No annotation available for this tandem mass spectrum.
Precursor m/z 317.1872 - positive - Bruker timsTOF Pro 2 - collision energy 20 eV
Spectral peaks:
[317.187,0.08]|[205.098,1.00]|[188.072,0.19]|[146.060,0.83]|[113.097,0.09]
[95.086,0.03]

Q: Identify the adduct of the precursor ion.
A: [M+H]+
Q: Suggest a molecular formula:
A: C18H24N2O3
Q: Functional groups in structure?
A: amide; lactam; benzene ring
Q: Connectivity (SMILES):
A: C1(CC(=O)NC2(CC)CCOCC2)CC(=O)Nc2ccccc21
Q: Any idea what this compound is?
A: N-(4-ethyloxan-4-yl)-2-(2-oxo-1,2,3,4-tetrahydroquinolin-4-yl)acetamide
